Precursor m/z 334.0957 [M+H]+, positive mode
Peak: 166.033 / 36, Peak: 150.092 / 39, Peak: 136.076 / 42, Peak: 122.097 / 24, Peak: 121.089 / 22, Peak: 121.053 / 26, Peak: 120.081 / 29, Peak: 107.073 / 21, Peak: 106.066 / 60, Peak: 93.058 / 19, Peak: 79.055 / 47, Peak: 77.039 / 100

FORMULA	C12H14F3N5OS
RDBE	7
SMILES	COc1c(C)cnc(CSc2nnnn2CC(F)(F)F)c1C
INSTRUMENT	Bruker timsTOF Pro 2
COLLISION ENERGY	60 eV
CCS	170.4
